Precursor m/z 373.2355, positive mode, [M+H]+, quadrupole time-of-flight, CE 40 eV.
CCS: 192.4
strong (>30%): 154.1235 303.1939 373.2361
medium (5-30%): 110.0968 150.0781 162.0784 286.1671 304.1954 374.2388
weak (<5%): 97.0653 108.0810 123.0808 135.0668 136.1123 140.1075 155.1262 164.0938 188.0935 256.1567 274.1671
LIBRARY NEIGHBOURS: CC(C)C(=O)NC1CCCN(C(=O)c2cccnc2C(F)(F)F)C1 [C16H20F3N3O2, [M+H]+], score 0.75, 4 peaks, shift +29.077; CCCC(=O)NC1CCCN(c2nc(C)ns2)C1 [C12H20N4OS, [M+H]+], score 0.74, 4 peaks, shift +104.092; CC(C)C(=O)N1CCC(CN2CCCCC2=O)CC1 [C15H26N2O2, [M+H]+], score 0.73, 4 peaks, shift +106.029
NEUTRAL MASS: 372.2274
CANDIDATE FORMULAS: C19H28N6O2 (+2.3 ppm), C11H33ClN10S (-4.5 ppm), C16H29F5N4 (-8.1 ppm); 42 CHNOPSFCl formulas within 10 ppm
FORMULA: C19H28N6O2
RDBE: 9
GROUPS: amide; pyrrolidine; pyrazole; pyrimidine
SMILES: CC(C)C(=O)N1CC(CNc2ncnc3c2cnn3C)C2(CCOCC2)C1
